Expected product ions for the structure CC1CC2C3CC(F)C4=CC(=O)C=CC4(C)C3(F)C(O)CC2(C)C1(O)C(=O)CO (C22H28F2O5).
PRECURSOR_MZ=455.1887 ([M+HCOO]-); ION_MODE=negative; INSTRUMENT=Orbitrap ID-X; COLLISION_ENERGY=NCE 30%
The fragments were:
High (over 30%):
379.171 [C21H25F2O4-]
Mid (5 to 30%):
305.117; 325.123; 328.110; 343.134; 363.140
Low (up to 5%):
44.998; 290.093; 310.100
